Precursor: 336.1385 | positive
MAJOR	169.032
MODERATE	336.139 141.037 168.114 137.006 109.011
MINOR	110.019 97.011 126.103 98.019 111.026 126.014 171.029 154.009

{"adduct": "[M+H]+", "formula": "C16H21N3O3S", "smiles": "COC(=O)c1cc(CN2CCC(c3noc(C)n3)CC2)c(C)s1", "name": "methyl 5-methyl-4-{[4-(5-methyl-1,2,4-oxadiazol-3-yl)piperidin-1-yl]methyl}thiophene-2-carboxylate", "instrument": "Bruker timsTOF Pro 2", "collision_energy": "stepped 20/40/60 eV", "ccs": "177.6"}
